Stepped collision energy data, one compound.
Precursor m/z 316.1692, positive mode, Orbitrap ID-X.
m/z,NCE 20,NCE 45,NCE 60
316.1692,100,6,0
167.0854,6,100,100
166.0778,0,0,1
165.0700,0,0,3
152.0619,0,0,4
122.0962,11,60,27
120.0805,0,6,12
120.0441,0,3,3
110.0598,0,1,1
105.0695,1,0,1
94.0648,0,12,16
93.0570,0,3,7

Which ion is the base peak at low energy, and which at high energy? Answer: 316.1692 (C22H22NO+) and 167.0854 (C13H11+), respectively.
What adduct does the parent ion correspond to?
[M+H]+
Empirical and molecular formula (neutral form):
C22H21NO
Annotated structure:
CCN(C(=O)Cc1ccc(-c2ccccc2)cc1)c1ccccc1
State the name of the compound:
2-[1,1'-biphenyl]-4-yl-N-ethyl-N-phenylacetamide
